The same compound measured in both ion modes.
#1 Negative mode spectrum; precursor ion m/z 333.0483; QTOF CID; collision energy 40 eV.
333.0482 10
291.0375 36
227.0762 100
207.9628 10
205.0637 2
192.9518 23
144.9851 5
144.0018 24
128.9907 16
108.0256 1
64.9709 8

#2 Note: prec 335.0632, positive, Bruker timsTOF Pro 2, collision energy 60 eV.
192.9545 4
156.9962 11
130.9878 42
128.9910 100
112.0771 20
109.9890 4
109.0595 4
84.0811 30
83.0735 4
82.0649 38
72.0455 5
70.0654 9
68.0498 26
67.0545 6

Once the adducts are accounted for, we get 334.0556 from 333.0483 as [M-H]-; 334.0559 from 335.0632 as [M+H]+.
MolecularFormula:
C13H16ClFN2O3S
Interpreted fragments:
from the [M+H]+ precursor, 84.0811 C5H10N+, 82.0649 C5H8N+, 70.0654 C4H8N+, 68.0498 C4H6N+, 67.0545 C5H7+
Proposed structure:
CC(=O)N1CCC(CNS(=O)(=O)c2cc(F)cc(Cl)c2)C1
What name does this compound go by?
N-[(1-acetylpyrrolidin-3-yl)methyl]-3-chloro-5-fluorobenzene-1-sulfonamide
